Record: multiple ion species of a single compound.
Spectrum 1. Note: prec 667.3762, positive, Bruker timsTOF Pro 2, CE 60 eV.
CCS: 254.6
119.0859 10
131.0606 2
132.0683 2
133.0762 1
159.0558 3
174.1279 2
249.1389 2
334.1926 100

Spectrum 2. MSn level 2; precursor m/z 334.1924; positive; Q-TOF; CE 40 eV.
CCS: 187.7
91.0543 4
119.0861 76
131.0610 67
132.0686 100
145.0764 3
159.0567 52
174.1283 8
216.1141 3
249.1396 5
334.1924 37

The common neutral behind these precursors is 333.1845 from 667.3762 as [2M+H]+; 333.1851 from 334.1924 as [M+H]+.
formula	C21H23N3O
fragments	from the [2M+H]+ precursor, 334.1926 C21H24N3O+; 159.0558 C9H7N2O+; 119.0859 C9H11+
smiles	Cc1ccc(CN(C(=O)Cc2c[nH]c3ncccc23)C2CC2)cc1C
name	N-cyclopropyl-N-[(3,4-dimethylphenyl)methyl]-2-{1H-pyrrolo[2,3-b]pyridin-3-yl}acetamide
